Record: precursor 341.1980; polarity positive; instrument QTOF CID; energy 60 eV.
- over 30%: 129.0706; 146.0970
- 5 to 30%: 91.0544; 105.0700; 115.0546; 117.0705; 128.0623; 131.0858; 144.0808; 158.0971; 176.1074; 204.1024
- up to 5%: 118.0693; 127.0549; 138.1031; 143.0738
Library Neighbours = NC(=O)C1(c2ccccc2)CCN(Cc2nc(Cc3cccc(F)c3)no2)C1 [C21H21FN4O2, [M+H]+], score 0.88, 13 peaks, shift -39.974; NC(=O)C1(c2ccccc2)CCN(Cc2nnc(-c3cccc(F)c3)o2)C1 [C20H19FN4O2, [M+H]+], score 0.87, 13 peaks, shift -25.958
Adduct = [M+H]+
Candidate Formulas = C13H30Cl2N6 (-0.5 ppm), C19H24N4O2 (+2.3 ppm), C14H24F4N4O (+6.2 ppm), C16H30F2O3S (+6.9 ppm); 37 CHNOPSFCl formulas within 10 ppm
Formula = C19H24N4O2
Precursor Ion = C19H25N4O2+
Smiles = O=C(O)C1(c2ccccc2)CCN(Cc2nnc3n2CCCCC3)C1
Name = 3-phenyl-1-({5H,6H,7H,8H,9H-[1,2,4]triazolo[4,3-a]azepin-3-yl}methyl)pyrrolidine-3-carboxylic acid
